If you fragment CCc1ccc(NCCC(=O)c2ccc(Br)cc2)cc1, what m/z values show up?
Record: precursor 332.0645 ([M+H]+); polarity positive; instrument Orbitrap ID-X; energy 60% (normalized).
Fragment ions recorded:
strong (>30%): 134.096 [C9H12N+]
medium (5-30%): 106.065 [C7H8N+] 119.072 [C8H9N+]
weak (<5%): 79.054 [C6H7+]
